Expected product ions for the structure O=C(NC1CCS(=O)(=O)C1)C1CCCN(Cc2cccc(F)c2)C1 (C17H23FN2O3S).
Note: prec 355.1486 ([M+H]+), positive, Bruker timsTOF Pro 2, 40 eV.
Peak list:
> m_z:109.046 | y:100 | ann:C7H6F+
> m_z:192.119 | y:51 | ann:C12H15FN+
> m_z:220.114 | y:28 | ann:C13H15FNO+
> m_z:355.149 | y:14 | ann:C17H24FN2O3S+
> m_z:152.088 | y:8 | ann:C9H11FN+
> m_z:110.055 | y:7
> m_z:83.030 | y:3
> m_z:337.138 | y:2 | ann:C17H22FN2O2S+
> m_z:245.097 | y:2
Ion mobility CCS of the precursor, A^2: 186.2
